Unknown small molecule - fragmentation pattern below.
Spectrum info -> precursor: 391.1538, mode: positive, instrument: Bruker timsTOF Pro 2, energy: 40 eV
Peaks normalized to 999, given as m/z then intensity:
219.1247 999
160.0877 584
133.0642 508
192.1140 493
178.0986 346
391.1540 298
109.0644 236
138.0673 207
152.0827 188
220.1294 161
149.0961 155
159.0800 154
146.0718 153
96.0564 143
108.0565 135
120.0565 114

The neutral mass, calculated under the [M+H]+ assumption, is 391.1538 - 1.0073 = 390.1465 Da.
Mass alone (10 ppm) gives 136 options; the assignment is C19H23ClN4O3, error +1.7 ppm, RDBE 10.
Key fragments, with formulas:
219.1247 C11H15N4O+, loss of C8H9ClO2
192.1140 C10H14N3O+, loss of C9H10ClNO2
160.0877 C9H10N3+, loss of C10H14ClNO3
152.0827 C7H10N3O+, loss of C12H14ClNO2
146.0718 C8H8N3+, loss of C11H16ClNO3
133.0642 C9H9O+, loss of C10H15ClN4O2
109.0644 C7H9O+, loss of C12H15ClN4O2
108.0565 C5H6N3+, loss of C14H18ClNO3
96.0564 C4H6N3+, loss of C15H18ClNO3
Substructure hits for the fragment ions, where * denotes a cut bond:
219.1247 *CC(=O)NCC1CC(*)CN1c1ccncn1
192.1140 *CC1CC(OC)CN1c1ccncn1
160.0877 *CC1CC(*)CN1c1ccncn1
152.0827 *C(CN(*)c1ccncn1)OC
The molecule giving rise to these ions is C(=O)(COc1ccc(Cl)cc1C)NCC1CC(OC)CN1c1ccncn1 (C19H23ClN4O3).
